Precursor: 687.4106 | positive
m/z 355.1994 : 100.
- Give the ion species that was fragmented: [2M+Na]+
- Neutral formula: C19H28N2O3
- Identify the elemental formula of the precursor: C38H56N4NaO6+
- Instrument: Bruker timsTOF Pro 2
- CE: 20/40/60 eV combined
- CCS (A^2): 266.5
